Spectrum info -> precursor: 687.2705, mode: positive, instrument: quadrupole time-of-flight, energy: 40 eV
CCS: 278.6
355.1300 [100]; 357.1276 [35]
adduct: [2M+Na]+
neutral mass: 332.1404
formula: C17H21ClN4O
precursor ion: C34H42Cl2N8NaO2+
